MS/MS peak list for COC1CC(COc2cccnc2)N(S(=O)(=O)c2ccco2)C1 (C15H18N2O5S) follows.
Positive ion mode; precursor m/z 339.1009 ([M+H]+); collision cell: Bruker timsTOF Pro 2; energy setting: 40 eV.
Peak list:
tall (over 30%): 111.045 [C6H7O2+] 113.084 [C6H11NO+] | medium (5 to 30%): 80.050 [C5H6N+] 96.045 [C5H6NO+] 98.061 [C5H8NO+] 120.081 [C8H10N+] 130.980 [C4H3O3S+] 212.038 [C9H10NO3S+]
Ion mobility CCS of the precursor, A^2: 169.3
